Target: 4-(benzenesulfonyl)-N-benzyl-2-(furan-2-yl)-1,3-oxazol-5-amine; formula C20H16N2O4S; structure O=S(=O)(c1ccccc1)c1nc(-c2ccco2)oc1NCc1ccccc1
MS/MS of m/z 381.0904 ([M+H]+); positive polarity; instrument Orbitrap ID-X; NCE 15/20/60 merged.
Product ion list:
91.0539 917; 95.0124 471; 97.0103 358; 125.0052 999; 149.0344 67; 212.0708 74; 239.0816 111; 240.0893 933
